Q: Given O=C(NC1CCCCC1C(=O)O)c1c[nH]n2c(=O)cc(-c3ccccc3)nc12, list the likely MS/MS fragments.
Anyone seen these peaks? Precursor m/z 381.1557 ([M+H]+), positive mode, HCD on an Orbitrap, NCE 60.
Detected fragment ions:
pk 256.0719 100
pk 182.0715 83 C11H8N3+
pk 136.0141 14
pk 81.0698 13 C6H9+
pk 126.0913 12 C7H12NO+
pk 238.0618 7 C13H8N3O2+
pk 237.0774 6 C13H9N4O+
pk 109.0647 5 C7H9O+
pk 155.0604 4
pk 98.0963 3 C6H12N+
pk 83.0854 3 C6H11+
pk 128.0495 3
